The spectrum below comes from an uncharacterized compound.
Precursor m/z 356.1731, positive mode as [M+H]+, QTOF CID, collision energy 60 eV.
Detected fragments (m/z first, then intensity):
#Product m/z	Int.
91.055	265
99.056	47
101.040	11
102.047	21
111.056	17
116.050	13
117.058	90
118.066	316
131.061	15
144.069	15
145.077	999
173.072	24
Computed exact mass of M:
355.1644
Which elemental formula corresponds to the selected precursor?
C18H22N5O3+
m/z 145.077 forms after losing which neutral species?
C9H13N3O3
Based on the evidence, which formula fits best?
C18H21N5O3
Detected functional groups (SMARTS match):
amide, benzene ring, pyrazole
Name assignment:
2-(1-methyl-1H-indazol-3-yl)-N-[(3S,4S)-4-[(1-methyl-1H-pyrazol-4-yl)oxy]oxolan-3-yl]acetamide
Proposed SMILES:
Cn1cc(OC2COCC2NC(=O)Cc2nn(C)c3ccccc23)cn1
